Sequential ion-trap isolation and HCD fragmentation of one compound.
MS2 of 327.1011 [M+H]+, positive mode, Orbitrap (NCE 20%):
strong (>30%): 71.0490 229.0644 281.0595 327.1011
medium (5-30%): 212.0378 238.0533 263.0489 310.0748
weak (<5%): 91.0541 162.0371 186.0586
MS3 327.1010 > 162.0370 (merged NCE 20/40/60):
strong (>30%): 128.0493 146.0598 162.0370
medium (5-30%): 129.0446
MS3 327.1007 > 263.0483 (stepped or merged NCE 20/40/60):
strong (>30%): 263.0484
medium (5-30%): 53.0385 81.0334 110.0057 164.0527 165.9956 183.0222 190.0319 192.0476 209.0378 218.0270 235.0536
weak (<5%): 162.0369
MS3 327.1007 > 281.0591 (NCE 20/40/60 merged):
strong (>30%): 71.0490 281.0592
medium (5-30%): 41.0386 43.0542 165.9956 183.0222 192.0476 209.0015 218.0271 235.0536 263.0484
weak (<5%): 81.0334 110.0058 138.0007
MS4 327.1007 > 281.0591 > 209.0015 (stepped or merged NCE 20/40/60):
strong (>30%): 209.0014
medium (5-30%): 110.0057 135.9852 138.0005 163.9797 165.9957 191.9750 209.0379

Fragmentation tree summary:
C14H19N2O5S+ -(C5H11NO5)-> C9H8NS+
C14H19N2O5S+ -(C2H8O2)-> C12H11N2O3S+
C14H19N2O5S+ -(C2H6O)-> C12H13N2O4S+ -(C4H8O)-> C8H5N2O3S+
Formula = C14H18N2O5S
Smiles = CCOC(=O)c1sc(NC(=O)C2CCCO2)c(C(N)=O)c1C
Name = ethyl 4-carbamoyl-3-methyl-5-[(tetrahydrofuran-2-ylcarbonyl)amino]thiophene-2-carboxylate
